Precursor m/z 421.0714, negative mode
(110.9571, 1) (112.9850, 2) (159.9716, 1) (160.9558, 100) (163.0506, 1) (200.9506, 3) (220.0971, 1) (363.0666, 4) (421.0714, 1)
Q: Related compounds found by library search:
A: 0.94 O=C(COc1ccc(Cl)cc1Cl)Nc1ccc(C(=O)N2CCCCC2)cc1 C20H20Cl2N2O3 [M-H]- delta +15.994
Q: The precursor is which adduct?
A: [M-H]-
Q: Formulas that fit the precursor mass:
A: C14H29Cl2N2O2PS2 (+0.4 ppm), C12H17ClFN8O4P (+0.9 ppm), C27H18OS2 (-2.9 ppm), C20H20Cl2N2O4 (-3.2 ppm), C12H20ClF5O8 (+4.7 ppm); 140 CHNOPSFCl formulas within 5 ppm
Q: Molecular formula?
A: C20H20Cl2N2O4
Q: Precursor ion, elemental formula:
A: C20H19Cl2N2O4-
Q: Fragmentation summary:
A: 363.0666 C18H17Cl2N2O2-, 200.9506 C8H3Cl2O2-, 160.9558 C6H3Cl2O-
Q: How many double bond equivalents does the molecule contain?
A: 11
Q: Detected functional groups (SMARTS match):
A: amide, lactam, benzene ring, aryl chloride
Q: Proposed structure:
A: c12cc(NC(=O)COc3ccc(Cl)cc3Cl)ccc1N(C)C(=O)C(C)(C)CO2
Q: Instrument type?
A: Orbitrap ID-X
Q: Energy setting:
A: 30% (normalized)
